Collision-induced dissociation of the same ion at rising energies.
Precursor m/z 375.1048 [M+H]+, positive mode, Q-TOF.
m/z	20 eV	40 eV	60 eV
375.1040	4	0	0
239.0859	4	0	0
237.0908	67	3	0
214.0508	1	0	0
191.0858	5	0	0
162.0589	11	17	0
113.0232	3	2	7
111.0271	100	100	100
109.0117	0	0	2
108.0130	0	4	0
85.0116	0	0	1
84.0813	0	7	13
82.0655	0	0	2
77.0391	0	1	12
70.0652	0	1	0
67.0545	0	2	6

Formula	C15H22N2O5S2
Smiles	CC(C(=O)N(CC(=O)O)C1CCN(S(C)(=O)=O)CC1)c1cccs1
